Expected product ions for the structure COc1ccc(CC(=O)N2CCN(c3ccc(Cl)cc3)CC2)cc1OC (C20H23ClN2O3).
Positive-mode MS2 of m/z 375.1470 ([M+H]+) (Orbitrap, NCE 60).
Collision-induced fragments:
+++ (> 30 %): m/z 151.0752
++ (5–30 %): m/z 44.0495, 107.0490, 119.0728, 154.0417, 197.0840
+ (≤ 5 %): m/z 91.0541, 108.0569, 190.0500, 195.0682
